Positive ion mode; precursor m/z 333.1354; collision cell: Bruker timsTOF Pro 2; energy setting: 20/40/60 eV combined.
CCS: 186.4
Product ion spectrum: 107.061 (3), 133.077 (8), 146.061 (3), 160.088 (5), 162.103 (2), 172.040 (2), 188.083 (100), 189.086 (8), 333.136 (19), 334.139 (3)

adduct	[M+H]+
formula	C19H16N4O2
smiles	Cc1cc(C)n2nc(C)c(C(=O)Oc3ccc4ccncc4c3)c2n1
